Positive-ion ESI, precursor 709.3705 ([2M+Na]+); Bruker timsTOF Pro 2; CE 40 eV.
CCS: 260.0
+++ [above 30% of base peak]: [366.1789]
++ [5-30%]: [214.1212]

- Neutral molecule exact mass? 343.1896
- Precursor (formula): C38H50N6NaO6+
- Which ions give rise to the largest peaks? 366.1789 C19H25N3NaO3+; 214.1212 C12H17NNaO+
- Fragment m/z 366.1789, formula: C19H25N3NaO3+
- Candidate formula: C19H25N3O3
- Rings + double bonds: 9
- Detected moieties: alcohol; urea; benzene ring
- Structure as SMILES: CCc1cc(CNC(=O)N(CCO)C2CCCc3ccccc32)on1
